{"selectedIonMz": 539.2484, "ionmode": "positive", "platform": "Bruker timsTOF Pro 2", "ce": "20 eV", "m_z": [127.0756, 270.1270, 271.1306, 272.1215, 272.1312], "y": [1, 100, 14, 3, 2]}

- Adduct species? [2M+H]+
- What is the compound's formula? C12H19N3O2S
- Fragment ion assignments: 270.1270 C12H20N3O2S+
- Best-matching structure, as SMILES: CC(C)c1nnc(NC(=O)CCC2CCCO2)s1
